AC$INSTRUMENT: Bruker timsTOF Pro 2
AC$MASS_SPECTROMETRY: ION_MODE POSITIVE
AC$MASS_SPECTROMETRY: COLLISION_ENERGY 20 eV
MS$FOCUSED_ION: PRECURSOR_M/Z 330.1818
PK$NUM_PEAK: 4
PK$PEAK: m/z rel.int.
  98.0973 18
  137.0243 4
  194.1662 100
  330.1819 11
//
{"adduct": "[M+H]+", "formula": "C18H23N3O3", "precursor_ion": "C18H24N3O3+", "fragments": "194.1662 C11H20N3+; 137.0243 C7H5O3+; 98.0973 C6H12N+", "smiles": "Cc1cc(C)n(CC2CCN(C(=O)c3c(O)cccc3O)CC2)n1"}
